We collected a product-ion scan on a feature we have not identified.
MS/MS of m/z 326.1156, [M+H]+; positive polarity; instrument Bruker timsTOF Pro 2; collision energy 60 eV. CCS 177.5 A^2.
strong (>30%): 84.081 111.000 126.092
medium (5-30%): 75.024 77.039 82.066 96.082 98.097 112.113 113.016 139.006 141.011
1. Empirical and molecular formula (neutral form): C16H20ClNO4
2. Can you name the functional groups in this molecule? carboxylic acid; amide; benzene ring; piperidine; aryl chloride
3. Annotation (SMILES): O=C(O)CCC1CCCN(C(=O)COc2ccc(Cl)cc2)C1
